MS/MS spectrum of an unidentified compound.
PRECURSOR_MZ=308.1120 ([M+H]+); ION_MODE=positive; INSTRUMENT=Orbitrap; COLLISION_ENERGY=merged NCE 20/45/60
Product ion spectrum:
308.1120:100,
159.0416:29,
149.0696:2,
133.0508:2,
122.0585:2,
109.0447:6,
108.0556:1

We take [M+H]+, so the intact neutral weighs 308.1120 - 1.0073 = 307.1047 Da.
Considering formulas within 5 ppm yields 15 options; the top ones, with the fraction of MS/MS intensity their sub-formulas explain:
C9H18N5O5P +0.5 ppm, 80%
C9H18FN7S2 -0.6 ppm, 28%
C14H12F3N5 +0.8 ppm, 100%
C11H13F4N5O -2.9 ppm, 100%
C11H14ClN9 -4.4 ppm, 86%
Tied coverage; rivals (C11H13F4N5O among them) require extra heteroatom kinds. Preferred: C14H12F3N5, +0.8 ppm, RDBE 10.
Top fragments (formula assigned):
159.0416 C8H6F3+, loss of C6H7N5
109.0447 C7H6F+, loss of C7H7F2N5
Assign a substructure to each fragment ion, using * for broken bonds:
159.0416 *Cc1ccc(C(F)(F)F)cc1
So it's Cc1cc(NCc2ccc(C(F)(F)F)cc2)n2ncnc2n1, which fits C14H12F3N5.
